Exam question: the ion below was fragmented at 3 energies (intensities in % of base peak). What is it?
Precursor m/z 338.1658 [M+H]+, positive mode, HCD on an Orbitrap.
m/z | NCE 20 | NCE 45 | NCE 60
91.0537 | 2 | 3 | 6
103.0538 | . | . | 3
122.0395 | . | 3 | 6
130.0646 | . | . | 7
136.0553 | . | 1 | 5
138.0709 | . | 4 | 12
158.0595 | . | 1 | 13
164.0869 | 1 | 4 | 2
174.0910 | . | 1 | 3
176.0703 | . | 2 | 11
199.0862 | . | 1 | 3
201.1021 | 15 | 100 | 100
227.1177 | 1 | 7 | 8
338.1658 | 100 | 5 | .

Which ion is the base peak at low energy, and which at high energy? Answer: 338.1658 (C20H21FN3O+) and 201.1021 (C12H13N2O+), respectively.
Label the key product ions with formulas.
201.1021 C12H13N2O+; 158.0595 C10H8NO+; 138.0709 C8H9FN+
Chemical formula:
C20H20FN3O
Connectivity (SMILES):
Cc1cc(N2CCN(c3ccc(F)cc3)CC2)nc2cc(O)ccc12
